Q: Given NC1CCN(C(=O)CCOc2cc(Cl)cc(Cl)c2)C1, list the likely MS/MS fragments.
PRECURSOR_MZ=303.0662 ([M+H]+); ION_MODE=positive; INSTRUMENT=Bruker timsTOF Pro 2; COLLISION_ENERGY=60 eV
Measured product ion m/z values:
strong (>30%): 108.985 144.961
medium (5-30%): 85.040 95.061 111.000 172.967 174.973
weak (<5%): 70.066 74.016 78.036 87.093 112.008 141.101 146.978
